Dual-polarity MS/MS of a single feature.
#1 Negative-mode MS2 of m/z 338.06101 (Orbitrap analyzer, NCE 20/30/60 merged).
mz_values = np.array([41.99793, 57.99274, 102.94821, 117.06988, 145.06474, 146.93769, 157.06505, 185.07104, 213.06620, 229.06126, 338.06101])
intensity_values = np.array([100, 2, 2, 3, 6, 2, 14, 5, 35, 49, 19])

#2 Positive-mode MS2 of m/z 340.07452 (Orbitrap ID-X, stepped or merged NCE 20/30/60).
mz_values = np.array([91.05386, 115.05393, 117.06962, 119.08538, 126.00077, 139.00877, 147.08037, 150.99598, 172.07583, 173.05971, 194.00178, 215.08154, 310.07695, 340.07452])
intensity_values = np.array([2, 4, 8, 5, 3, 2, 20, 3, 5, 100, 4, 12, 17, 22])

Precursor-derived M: 339.0683 from 338.06101 as [M-H]-; 339.0672 from 340.07452 as [M+H]+.
Formula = C17H13N3O3S
Fragments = from the [M+H]+ precursor, 173.05971 C11H9O2+; 172.07583 C11H10NO+; 147.08037 C10H11O+; 119.08538 C9H11+; 117.06962 C9H9+
Smiles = Cc1ccc2c(C)c(C(=O)Nc3nonc3-c3cccs3)oc2c1
